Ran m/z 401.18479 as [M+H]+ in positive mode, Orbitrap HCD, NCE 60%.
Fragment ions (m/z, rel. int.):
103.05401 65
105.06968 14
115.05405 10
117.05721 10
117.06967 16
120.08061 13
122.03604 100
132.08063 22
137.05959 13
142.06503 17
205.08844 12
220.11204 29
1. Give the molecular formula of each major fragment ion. 220.11204 C16H14N+, 142.06503 C10H8N+, 132.08063 C9H10N+, 122.03604 C7H6O2+, 103.05401 C8H7+
2. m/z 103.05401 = C8H7+
3. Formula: C25H24N2O3
4. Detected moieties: amide, methoxy, benzene ring, indole
5. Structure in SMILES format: COc1ccccc1OCC(=O)NCC(c1ccccc1)c1c[nH]c2ccccc12
